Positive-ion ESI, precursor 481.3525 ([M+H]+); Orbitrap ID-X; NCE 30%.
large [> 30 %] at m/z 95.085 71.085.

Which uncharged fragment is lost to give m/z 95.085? C21H38O6
Give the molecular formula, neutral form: C28H48O6
Degree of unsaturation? 5
State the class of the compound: Steroid lactones
NPClassifier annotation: Terpenoids > Steroids > Ergostane steroids
What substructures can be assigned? lactone; alcohol
Give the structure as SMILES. CC(C)C(C)C(O)C(O)C(C)C1CCC2C3COC(=O)C4CC(O)C(O)CC4(C)C3CCC12C
Taxonomic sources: Vicia faba, Catharanthus roseus, Arabidopsis thaliana and 8 more
